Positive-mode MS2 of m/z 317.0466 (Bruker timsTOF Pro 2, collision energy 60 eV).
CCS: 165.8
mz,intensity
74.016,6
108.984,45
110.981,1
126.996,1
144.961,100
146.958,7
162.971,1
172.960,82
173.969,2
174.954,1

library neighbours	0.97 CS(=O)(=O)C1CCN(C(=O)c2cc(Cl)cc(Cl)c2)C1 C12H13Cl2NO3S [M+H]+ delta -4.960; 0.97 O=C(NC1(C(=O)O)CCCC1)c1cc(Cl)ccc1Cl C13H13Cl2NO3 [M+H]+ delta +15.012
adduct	[M+H]+
formula	C13H14Cl2N2O3
precursor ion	C13H15Cl2N2O3+
fragments	144.961 C6H3Cl2+; 108.984 C6H2Cl+; 74.016 C6H2+
smiles	NC(=O)C1(O)CCCN(C(=O)c2ccc(Cl)cc2Cl)C1
